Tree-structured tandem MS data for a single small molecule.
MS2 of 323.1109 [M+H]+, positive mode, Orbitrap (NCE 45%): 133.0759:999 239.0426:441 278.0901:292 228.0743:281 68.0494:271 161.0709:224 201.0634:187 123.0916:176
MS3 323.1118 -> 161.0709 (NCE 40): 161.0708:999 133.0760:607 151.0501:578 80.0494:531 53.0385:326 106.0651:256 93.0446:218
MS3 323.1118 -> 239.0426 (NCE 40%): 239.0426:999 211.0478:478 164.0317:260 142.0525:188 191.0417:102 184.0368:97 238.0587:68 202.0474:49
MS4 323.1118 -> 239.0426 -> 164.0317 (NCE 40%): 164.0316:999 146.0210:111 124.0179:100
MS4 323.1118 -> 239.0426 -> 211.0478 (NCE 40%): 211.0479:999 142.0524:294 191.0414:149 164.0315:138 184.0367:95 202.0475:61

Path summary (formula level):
C15H14F3N4O+ -(C6H5F3N2)-> C9H9N2O+
{"formula": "C15H13F3N4O", "smiles": "O=c1[nH]c(C2CC2)nc2c1CN(c1ccc(C(F)(F)F)cn1)C2"}
